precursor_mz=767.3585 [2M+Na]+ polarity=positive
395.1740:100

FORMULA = C24H24N2O2
INSTRUMENT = Bruker timsTOF Pro 2
COLLISION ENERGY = 40 eV
CCS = 272.9
